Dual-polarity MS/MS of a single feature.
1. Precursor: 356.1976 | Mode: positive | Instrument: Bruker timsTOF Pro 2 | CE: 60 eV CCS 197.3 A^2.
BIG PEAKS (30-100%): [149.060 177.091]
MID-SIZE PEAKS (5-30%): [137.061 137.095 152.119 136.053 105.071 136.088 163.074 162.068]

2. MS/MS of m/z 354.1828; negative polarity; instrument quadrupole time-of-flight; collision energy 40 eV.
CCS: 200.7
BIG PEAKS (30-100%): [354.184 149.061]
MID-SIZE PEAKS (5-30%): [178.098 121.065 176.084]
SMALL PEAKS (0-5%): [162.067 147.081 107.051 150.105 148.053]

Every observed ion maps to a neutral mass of 355.1903 from 356.1976 as [M+H]+; 355.1901 from 354.1828 as [M-H]-.
Deduce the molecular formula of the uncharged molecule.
C20H25N3O3
What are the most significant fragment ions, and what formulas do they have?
from the [M-H]- precursor, 178.098 C9H12N3O-; 176.084 C9H10N3O-; 162.067 C8H8N3O-; 149.061 C9H9O2-; 121.065 C8H9O-
Connectivity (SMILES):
CC(C)(C)c1ncc(NC(=O)C(C)(C)c2ccc3c(c2)OCCO3)cn1
